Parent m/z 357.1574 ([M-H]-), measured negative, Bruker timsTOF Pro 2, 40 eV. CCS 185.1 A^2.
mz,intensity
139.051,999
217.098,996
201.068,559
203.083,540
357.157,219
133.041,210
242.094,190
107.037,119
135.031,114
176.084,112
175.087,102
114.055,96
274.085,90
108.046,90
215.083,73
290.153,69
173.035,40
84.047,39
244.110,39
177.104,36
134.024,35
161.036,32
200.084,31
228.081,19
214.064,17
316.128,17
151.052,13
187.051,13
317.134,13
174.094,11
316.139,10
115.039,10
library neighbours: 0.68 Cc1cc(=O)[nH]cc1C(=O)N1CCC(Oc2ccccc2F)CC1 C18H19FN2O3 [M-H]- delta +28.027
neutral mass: 358.1641
formula: C18H22N4O4
smiles: Cc1nc(O)ccc1C(=O)N1CCCCC1c1nnc(C2CCCO2)o1
